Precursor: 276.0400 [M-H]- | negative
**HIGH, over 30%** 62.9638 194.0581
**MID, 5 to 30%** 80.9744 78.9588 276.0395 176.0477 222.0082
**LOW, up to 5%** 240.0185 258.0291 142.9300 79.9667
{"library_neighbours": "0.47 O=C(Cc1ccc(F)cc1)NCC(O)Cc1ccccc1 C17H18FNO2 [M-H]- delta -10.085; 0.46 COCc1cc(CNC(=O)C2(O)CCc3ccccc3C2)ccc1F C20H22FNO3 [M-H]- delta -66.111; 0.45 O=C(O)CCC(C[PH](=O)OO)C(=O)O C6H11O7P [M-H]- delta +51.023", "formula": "C6H17NO7P2", "fragments": "194.0581 C6H13NO4P-; 176.0477 C6H11NO3P-; 80.9744 H2O3P-; 78.9588 O3P-; 62.9638 O2P-", "class": "Organic phosphonic acids and derivatives / Bisphosphonates", "smiles": "NCCCCCC(O)(P(=O)(O)O)P(=O)(O)O", "name": "Neridronic acid", "instrument": "Orbitrap ID-X, MSn scans merged into one pseudo-MS2", "collision_energy": "stepped or merged NCE 20/30/40/60"}
